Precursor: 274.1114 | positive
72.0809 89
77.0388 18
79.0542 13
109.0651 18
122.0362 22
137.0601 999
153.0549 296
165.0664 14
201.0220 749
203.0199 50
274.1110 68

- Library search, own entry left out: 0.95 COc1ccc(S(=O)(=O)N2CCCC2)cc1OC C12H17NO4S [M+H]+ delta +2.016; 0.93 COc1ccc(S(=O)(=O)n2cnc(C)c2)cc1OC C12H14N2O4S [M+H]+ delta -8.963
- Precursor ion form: [M+H]+
- Monoisotopic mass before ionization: 273.1035
- What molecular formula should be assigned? C12H19NO4S
- What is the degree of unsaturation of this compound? 4
- Present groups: methoxy, sulfonamide, benzene ring
- Can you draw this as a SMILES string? C(C)N(CC)S(=O)(=O)c1ccc(OC)c(OC)c1
- MS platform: Bruker timsTOF Pro 2
- Collision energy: 20 eV
- Collision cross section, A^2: 158.1
